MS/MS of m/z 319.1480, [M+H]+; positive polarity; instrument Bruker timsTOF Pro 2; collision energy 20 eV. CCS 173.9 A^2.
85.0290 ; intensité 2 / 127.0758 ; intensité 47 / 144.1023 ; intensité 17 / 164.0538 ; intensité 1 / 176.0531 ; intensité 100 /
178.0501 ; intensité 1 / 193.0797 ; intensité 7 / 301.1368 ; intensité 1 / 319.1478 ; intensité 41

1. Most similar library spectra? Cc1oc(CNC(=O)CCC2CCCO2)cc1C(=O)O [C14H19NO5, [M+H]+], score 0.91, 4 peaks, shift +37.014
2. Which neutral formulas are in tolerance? C9H24ClFN6OS (+0.7 ppm), C17H22N2O2S (+1.6 ppm), C13H22N2O7 (-6.2 ppm); 45 CHNOPSFCl formulas within 10 ppm
3. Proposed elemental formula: C17H22N2O2S
4. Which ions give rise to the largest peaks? 193.0797 C10H13N2S+; 176.0531 C10H10NS+; 144.1023 C7H14NO2+; 127.0758 C7H11O2+
5. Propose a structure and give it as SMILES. CC(CNC(=O)CCC1CCCO1)c1nc2ccccc2s1
